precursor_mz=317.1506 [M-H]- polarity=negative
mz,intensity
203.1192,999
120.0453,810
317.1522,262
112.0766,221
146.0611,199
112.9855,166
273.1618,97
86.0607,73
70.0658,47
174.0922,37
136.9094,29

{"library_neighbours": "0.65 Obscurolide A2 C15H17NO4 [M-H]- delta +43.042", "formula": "C17H22N2O4", "groups": "carboxylic acid; amide; benzene ring", "smiles": "CC(C)C(=O)N1CCCN(C(=O)c2cccc(C(=O)O)c2)CC1", "instrument": "Orbitrap ID-X", "collision_energy": "NCE 30"}
